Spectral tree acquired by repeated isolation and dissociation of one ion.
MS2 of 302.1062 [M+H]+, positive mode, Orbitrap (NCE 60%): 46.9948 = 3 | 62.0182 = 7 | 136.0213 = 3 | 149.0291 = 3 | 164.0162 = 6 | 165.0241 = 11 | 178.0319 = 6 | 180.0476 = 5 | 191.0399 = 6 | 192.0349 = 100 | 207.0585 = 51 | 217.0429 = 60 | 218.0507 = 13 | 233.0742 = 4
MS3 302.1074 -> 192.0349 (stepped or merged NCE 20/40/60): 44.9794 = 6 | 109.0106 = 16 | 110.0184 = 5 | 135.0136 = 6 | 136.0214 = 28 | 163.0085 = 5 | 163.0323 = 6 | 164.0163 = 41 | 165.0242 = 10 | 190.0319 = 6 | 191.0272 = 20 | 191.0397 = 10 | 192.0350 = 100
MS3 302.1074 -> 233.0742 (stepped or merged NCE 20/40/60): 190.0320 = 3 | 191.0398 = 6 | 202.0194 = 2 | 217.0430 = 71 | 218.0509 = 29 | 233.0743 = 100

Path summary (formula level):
C14H16N5OS+ -(C2H3N3)-> C12H13N2OS+
Deduce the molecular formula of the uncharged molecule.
C14H15N5OS
What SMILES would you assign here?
C1C(n2nccn2)CN1c1nc2c(OC)ccc(C)c2s1
